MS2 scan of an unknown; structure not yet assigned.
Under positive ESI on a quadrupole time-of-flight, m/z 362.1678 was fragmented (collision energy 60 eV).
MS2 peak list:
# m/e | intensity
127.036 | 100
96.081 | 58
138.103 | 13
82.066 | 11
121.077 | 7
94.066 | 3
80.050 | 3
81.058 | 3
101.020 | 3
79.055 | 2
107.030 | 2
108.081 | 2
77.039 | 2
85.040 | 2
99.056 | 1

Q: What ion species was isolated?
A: [M+H]+
Q: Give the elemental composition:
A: C19H21F2N3O2
Q: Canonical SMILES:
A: Cc1nnc(C23CCC2CCN3C(=O)CCCc2c(F)cccc2F)o1
